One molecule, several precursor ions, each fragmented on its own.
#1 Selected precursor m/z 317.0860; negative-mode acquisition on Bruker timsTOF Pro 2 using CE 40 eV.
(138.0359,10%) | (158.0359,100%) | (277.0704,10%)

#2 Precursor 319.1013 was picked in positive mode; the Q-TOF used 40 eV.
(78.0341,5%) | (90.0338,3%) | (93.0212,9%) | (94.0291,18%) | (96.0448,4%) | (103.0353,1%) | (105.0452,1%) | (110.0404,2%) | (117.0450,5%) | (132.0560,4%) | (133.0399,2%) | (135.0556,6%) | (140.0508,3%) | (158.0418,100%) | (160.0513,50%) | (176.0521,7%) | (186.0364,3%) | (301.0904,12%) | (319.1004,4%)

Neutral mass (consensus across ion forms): 318.0933 from 317.0860 as [M-H]-, 318.0940 from 319.1013 as [M+H]+
Question: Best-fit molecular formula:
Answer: C15H12F2N4O2
Question: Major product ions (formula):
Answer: from the [M+H]+ precursor, 301.0904 C15H11F2N4O+; 158.0418 C7H6F2NO+; 135.0556 C7H7N2O+; 117.0450 C7H5N2+; 94.0291 C5H4NO+
Question: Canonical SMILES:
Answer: O=C(Nc1cccc2cn[nH]c12)c1cccc(OCC(F)F)n1
